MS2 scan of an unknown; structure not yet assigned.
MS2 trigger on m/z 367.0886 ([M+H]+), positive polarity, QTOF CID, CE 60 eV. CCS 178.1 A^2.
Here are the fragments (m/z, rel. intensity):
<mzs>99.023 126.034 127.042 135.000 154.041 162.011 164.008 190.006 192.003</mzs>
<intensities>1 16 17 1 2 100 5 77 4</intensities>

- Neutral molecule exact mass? 366.0805
- Formula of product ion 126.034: C9H4N+
- Suggest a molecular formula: C17H19ClN2O3S
- Does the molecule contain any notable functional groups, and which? amide; benzene ring; pyridine; aryl chloride
- Report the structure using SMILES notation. CC1(C)CCN(C(=O)c2ccc(Cl)c3cccnc23)CCS1(=O)=O
